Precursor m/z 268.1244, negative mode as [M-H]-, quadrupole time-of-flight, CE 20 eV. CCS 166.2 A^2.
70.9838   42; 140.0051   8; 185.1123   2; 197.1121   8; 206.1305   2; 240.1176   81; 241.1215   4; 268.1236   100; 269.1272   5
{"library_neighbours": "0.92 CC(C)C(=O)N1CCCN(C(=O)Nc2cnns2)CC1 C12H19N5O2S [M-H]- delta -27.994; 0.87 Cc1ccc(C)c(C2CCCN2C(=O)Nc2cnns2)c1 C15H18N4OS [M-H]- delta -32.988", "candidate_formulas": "C12H25Cl2NO (+1.3 ppm), C11H19N5OS (+2.4 ppm), C9H24N3O2PS (-3.7 ppm), C10H21ClFN3O2 (+3.9 ppm), C8H17F2N5O3 (+6.4 ppm); 15 CHNOPSFCl formulas within 10 ppm", "formula": "C11H19N5OS", "rdbe": "5", "smiles": "CC(C)C1CN(C)CCN1C(=O)Nc1cnns1"}
